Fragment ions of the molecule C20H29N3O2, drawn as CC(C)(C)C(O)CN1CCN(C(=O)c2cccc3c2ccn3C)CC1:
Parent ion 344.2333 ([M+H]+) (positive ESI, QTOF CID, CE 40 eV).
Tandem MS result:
**tall** 130.066 [C9H8N+]; 158.061 [C10H8NO+]
**short** 103.055
CCS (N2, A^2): 193.4
